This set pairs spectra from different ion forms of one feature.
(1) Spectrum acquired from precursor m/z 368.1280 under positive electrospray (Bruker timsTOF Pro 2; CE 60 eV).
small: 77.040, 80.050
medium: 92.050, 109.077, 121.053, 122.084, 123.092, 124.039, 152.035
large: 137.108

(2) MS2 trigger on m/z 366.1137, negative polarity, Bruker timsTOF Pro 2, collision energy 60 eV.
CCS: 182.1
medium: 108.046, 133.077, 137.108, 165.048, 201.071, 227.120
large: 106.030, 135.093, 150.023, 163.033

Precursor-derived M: 367.1207 from 368.1280 as [M+H]+, 367.1210 from 366.1137 as [M-H]-.
Which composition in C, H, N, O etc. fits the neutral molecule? C16H21N3O5S. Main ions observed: from the [M-H]- precursor, 137.108 C8H13N2-; 135.093 C8H11N2-; 108.046 C6H6NO-; 106.030 C6H4NO-. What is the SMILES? CCc1nn(C)c(CC)c1S(=O)(=O)Nc1cc(C(=O)O)ccc1OC.
